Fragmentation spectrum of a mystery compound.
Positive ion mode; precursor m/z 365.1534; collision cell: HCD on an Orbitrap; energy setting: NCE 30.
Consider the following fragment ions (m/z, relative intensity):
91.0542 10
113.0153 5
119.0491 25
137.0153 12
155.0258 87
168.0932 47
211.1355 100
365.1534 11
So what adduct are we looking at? [M+H]+. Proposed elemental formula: C18H22ClFN4O. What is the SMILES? CCc1ncnc(N2CCN(C(CO)c3ccc(Cl)cc3)CC2)c1F.
